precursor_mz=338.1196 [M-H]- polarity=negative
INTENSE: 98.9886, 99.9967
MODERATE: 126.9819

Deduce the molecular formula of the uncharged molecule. C15H19ClFN5O. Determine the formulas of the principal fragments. 98.9886 C4H2ClN-. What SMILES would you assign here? Cn1nccc1CN1CC(F)CC1CNC(=O)c1cc(Cl)c[nH]1. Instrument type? Bruker timsTOF Pro 2. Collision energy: 60 eV. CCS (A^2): 179.3.
